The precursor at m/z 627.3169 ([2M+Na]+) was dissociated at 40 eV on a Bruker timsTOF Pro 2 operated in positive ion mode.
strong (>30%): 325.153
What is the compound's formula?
C17H22N2O3
